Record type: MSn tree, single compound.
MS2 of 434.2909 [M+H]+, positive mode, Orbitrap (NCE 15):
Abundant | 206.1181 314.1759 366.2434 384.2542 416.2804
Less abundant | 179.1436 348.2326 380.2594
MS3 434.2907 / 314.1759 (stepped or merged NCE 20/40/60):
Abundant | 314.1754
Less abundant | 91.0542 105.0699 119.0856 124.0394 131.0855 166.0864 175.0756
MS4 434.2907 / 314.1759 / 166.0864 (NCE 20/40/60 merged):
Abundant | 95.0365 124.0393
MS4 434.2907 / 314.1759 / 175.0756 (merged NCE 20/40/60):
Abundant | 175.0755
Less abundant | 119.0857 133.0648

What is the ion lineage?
C25H40NO5+, minus C6H16O2 gives C19H24NO3+
Chemical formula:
C25H39NO5
Identify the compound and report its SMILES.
O=C1CC(OC)C(O)C(O)CCC(C)=CC2C=C(C)C(C)C3C(CC(C)C)NC(=O)C123
Common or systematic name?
Flavichalasine F
